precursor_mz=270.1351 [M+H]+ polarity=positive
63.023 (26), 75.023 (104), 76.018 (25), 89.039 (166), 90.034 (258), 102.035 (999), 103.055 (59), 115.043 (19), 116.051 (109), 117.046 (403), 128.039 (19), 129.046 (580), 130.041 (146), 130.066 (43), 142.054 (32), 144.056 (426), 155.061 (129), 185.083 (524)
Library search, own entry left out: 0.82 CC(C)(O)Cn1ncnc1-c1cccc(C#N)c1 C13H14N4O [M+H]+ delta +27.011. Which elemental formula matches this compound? C14H15N5O. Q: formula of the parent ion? C14H16N5O+. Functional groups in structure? amide, nitrile, benzene ring. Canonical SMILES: O=C(N)C(CC)n1c(C)nnc1-c1cccc(C#N)c1. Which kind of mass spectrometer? Bruker timsTOF Pro 2. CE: 60 eV. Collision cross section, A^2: 169.6.
